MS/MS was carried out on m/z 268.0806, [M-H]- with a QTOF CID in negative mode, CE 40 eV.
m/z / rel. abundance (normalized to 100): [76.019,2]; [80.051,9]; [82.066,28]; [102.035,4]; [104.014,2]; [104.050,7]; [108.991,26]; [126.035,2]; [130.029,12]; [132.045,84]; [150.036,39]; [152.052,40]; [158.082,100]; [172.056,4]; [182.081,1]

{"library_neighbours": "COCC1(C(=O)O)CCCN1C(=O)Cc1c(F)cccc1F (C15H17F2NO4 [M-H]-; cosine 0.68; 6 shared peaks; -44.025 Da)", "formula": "C10H14F3NO4", "fragments": "172.056 C8H8F2NO-, 158.082 C7H12NO3-, 108.991 C3F3O-, 82.066 C5H8N-, 80.051 C5H6N-", "smiles": "COCC1(C(=O)O)CCCN1C(=O)CC(F)(F)F"}
